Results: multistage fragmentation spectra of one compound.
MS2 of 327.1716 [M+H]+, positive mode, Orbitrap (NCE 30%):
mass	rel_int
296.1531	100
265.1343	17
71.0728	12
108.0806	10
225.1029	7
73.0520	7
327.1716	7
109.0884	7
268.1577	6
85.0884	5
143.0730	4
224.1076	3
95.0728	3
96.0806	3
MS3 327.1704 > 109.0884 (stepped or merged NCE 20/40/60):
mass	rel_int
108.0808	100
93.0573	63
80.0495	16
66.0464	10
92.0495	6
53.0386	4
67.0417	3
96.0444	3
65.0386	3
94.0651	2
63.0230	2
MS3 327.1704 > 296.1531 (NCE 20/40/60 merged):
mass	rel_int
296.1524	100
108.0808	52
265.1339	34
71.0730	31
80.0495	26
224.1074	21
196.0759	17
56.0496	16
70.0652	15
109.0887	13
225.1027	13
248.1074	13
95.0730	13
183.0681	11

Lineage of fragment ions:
C19H23N2O3+ -(C12H12NO3)-> C7H11N+
C19H23N2O3+ -(CH3O)-> C18H20N2O2+
Elemental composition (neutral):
C19H22N2O3
Class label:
Indoles and derivatives
2D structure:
CCC1=NC2CC3(C(=O)N(OC)c4ccccc43)C3CC1C2CO3
Best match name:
Humantenmine
